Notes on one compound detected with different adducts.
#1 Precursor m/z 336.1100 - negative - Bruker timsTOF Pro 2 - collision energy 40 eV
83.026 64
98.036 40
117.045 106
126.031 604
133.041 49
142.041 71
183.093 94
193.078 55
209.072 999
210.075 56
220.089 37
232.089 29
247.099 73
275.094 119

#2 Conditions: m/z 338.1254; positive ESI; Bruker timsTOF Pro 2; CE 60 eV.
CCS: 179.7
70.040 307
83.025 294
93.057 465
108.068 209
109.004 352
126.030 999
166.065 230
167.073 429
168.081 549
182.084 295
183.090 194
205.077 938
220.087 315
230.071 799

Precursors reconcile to 337.1173 from 336.1100 as [M-H]-; 337.1181 from 338.1254 as [M+H]+.
Q: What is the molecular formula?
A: C17H15N5O3
Q: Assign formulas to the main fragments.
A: from the [M+H]+ precursor, 168.081 C12H10N+, 167.073 C12H9N+, 126.030 C4H4N3O2+, 109.004 C4HN2O2+, 93.057 C6H7N+
Q: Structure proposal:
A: Nc1c(C(=O)Nc2ccccc2Nc2ccccc2)[nH]c(=O)[nH]c1=O
Q: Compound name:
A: 5-amino-2,6-dioxo-N-[2-(phenylamino)phenyl]-1,2,3,6-tetrahydropyrimidine-4-carboxamide
